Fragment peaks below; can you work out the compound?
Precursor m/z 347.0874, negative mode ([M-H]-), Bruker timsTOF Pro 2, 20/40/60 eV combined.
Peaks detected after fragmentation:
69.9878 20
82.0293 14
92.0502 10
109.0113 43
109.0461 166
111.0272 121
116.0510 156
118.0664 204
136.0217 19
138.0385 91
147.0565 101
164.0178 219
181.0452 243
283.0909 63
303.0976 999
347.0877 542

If [M-H]- is correct, the neutral compound is 347.0874 + 1.0073 = 348.0947 Da.
Formula: C17H17FN2O3S, +0.8 ppm, RDBE 10 (one of 108 candidates at 10 ppm).
Going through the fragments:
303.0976 C16H16FN2OS-, loss of carbon dioxide (CO2)
164.0178 C8H6NOS-, loss of C9H10FNO2
118.0664 C8H8N-, loss of C9H8FNO3S
116.0510 C8H6N-, loss of C9H10FNO3S
109.0461 C7H6F-, loss of C10H10N2O3S
Substructure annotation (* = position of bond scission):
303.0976 *C1CCC(=O)N(CCc2ccccc2F)C1c1cscn1
109.0461 *Cc1ccccc1F
Answer: C17H17FN2O3S, O=C(O)C1CCC(=O)N(CCc2ccccc2F)C1c1cscn1
